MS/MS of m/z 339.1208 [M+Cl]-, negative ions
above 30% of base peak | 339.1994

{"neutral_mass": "304.1511", "formula": "C13H19F3N4O", "precursor_ion": "C13H19ClF3N4O-", "instrument": "Orbitrap ID-X", "collision_energy": "NCE 20"}
